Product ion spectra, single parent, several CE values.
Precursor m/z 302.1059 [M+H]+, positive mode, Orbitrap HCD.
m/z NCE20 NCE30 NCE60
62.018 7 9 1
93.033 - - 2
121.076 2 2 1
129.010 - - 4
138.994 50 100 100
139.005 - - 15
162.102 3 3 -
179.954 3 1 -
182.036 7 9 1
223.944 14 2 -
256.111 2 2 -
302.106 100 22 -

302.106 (C16H17ClN3O+) rules the low-energy spectrum, and 138.994 (C7H4ClO+) rules the high-energy one.
Label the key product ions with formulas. 138.994 C7H4ClO+. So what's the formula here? C16H16ClN3O. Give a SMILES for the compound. O=C(c1ccccc1Cl)N1CCN(c2ccccn2)CC1.
